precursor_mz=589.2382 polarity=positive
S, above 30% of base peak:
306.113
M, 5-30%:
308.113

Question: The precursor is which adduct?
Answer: [2M+Na]+
Question: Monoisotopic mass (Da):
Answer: 283.1242
Question: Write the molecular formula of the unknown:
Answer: C14H21NO3S
Question: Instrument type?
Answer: Bruker timsTOF Pro 2
Question: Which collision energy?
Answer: 20/40/60 eV combined
Question: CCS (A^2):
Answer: 246.1
